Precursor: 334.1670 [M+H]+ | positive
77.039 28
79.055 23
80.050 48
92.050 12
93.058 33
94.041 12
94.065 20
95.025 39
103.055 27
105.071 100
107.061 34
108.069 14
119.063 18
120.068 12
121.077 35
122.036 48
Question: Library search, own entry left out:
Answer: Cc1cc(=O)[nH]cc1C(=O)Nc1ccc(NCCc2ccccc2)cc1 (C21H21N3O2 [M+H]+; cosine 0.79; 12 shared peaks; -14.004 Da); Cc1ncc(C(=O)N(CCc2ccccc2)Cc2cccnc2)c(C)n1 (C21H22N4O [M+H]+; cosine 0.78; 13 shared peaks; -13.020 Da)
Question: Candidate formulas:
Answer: C16H28FNOS2 (+0.3 ppm), C19H19N5O (+2.3 ppm), C13H24ClN5O3 (+8.9 ppm); 35 CHNOPSFCl formulas within 10 ppm
Question: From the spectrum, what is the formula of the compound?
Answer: C19H19N5O
Question: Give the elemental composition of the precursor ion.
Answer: C19H20N5O+
Question: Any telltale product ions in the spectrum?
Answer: 77.039 = phenyl
Question: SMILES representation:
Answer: Nc1ncncc1C(=O)N(CCc1ccccc1)Cc1ccncc1
Question: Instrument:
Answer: Bruker timsTOF Pro 2
Question: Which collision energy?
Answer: 60 eV
Question: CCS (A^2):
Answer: 178.6
